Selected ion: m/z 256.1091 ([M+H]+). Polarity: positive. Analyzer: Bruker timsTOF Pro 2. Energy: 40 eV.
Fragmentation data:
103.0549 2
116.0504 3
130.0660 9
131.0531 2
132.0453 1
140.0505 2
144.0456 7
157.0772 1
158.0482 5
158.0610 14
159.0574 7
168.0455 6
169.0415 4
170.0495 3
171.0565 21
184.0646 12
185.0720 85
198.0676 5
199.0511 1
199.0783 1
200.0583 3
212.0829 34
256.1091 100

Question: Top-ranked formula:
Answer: C14H13N3O2
Question: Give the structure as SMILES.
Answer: C1CN(c2ncnc3c2oc2ccccc23)CCO1
